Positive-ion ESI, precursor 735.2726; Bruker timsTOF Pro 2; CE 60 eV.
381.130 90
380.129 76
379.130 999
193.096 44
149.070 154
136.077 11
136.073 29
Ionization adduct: [2M+Na]+. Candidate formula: C16H24N2O5S. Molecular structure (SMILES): O(C)CC1(C(=O)NC)CCCN1S(=O)(=O)c1cccc(OCC)c1.
